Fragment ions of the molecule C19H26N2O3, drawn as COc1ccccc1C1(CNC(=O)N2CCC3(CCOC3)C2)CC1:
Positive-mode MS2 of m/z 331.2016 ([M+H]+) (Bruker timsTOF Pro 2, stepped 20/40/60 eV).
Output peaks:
<masses>77.039 81.070 91.055 93.071 105.071 111.081 126.056 146.073 154.087 161.097 171.114 331.202</masses>
<heights>20 20 32 22 23 26 19 17 67 93 58 100</heights>
<label>"C6H5+" "C6H9+" "C7H7+" "C7H9+" "C8H9+" "C7H11O+" "C6H8NO2+" "C10H10O+" "C8H12NO2+" "C11H13O+" "C8H15N2O2+" "C19H27N2O3+"</label>
Ion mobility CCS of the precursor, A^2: 180.5
